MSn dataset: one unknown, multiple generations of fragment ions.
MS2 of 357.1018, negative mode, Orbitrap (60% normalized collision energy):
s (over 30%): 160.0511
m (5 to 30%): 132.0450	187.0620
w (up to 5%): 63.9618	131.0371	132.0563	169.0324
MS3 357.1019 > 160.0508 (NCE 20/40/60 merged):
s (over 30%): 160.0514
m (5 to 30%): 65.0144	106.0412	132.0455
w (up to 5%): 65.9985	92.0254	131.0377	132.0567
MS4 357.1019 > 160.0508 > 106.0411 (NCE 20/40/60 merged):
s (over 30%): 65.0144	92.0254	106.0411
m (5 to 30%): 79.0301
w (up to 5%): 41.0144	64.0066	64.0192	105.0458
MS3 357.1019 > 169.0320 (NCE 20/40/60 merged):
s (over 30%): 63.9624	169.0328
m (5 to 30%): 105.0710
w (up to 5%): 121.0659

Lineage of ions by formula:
C17H17N4O3S- -(C9H11NO2S)-> C8H6N3O- -(C3H2O)-> C5H4N3-
C17H17N4O3S- -(C9H8N4O)-> C8H9O2S-
Adduct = [M-H]-
Formula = C17H18N4O3S
Smiles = CCc1ccccc1S(=O)(=O)N1CCc2nc3cc[nH]n3c(=O)c2C1
